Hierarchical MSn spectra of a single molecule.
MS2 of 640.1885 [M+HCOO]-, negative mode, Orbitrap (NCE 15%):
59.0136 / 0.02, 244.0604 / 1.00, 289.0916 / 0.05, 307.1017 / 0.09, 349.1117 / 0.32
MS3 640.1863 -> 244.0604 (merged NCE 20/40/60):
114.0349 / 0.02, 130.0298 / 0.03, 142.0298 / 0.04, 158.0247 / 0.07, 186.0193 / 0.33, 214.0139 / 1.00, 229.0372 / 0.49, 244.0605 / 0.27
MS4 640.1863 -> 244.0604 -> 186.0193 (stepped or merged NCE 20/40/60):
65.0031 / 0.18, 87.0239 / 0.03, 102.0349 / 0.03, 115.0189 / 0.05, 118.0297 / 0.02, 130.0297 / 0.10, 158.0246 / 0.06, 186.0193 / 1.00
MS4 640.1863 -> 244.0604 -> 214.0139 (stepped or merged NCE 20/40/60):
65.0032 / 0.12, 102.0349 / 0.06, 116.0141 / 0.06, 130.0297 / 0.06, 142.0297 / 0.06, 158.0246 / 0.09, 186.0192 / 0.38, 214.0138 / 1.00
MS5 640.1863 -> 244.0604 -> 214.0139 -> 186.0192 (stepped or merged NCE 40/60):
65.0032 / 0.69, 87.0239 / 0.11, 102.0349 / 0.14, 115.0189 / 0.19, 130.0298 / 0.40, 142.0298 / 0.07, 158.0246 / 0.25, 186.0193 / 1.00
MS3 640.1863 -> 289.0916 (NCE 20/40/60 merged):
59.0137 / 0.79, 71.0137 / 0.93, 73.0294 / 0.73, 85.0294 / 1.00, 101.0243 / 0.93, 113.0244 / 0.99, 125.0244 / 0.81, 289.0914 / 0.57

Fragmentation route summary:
C28H34NO16- -(C15H24O12)-> C13H10NO4- -(C3H6O)-> C10H4NO3-
C28H34NO16- -(C15H24O12)-> C13H10NO4- -(C2H6)-> C11H4NO4- -(CO)-> C10H4NO3-
C28H34NO16- -(C16H17NO8)-> C12H17O8-
Question: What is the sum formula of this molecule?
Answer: C27H33NO14
Question: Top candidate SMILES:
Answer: COc1c2ccoc2nc2c(OC)c(OC3OC(C)C(O)C(OC4OC(CO)C(O)C(O)C4O)C3OC(C)=O)ccc12
Question: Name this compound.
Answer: Haplosidine
